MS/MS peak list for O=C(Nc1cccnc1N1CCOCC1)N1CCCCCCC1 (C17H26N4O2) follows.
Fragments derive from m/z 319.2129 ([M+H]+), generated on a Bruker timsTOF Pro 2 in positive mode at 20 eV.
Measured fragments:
114.1281=222 140.1077=148 206.0932=1000 319.2134=561
